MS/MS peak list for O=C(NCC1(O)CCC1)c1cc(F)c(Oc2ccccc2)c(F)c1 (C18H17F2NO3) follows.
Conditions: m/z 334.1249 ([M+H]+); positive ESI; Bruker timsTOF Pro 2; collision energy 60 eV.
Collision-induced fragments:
77.039:94.0
129.015:15.4
151.036:93.4
157.010:80.6
157.045:65.0
177.051:100.0
205.046:24.1
233.041:10.9
